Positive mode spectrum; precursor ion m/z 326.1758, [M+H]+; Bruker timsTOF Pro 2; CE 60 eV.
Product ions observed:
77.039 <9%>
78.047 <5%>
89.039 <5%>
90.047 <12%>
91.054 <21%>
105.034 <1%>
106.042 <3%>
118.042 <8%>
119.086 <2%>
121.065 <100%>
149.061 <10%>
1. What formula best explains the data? C20H23NO3
2. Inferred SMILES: COC(=O)c1ccc(CN(C)C(=O)C(C)(C)c2ccccc2)cc1
3. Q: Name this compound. methyl 4-[(N,2-dimethyl-2-phenylpropanamido)methyl]benzoate
